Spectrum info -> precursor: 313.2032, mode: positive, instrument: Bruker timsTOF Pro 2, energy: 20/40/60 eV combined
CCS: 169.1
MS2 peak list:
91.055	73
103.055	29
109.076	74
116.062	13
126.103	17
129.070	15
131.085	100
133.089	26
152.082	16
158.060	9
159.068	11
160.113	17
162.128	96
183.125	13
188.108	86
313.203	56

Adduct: [M+H]+
Formula: C18H24N4O
Groups: urea, benzene ring, pyrazole
Name: 3-methyl-1-[2-(1-methyl-1H-pyrazol-5-yl)ethyl]-3-[(1-phenylcyclopropyl)methyl]urea
Smiles: CN(CC1(c2ccccc2)CC1)C(=O)NCCc1ccnn1C
